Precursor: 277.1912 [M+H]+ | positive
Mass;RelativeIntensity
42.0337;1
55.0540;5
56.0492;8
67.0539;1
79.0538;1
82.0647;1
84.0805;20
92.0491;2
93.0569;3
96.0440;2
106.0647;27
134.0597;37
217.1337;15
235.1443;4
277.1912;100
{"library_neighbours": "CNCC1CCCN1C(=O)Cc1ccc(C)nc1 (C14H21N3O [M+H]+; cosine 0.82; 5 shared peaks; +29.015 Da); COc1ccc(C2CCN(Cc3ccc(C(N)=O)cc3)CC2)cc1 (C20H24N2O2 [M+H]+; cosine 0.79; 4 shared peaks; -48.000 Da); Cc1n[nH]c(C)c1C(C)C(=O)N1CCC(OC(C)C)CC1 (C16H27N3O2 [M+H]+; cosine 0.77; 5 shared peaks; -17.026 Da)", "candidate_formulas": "C16H24N2O2 (+0.5 ppm), C9H24N8S (-2.0 ppm), C13H25FN2O3 (-3.6 ppm), C11H25ClN6 (+3.6 ppm)", "formula": "C16H24N2O2", "fragments": "134.0597 C8H8NO+; 106.0647 C7H8N+; 84.0805 C5H10N+", "diagnostic_ions": "84.0805 = tetrahydropyridinium (piperidine type)", "groups": "amide, pyridine, piperidine", "smiles": "CC(C)OC1CCN(C(=O)CCc2cccnc2)CC1", "instrument": "Orbitrap ID-X", "collision_energy": "NCE 15/20/30/60 merged"}
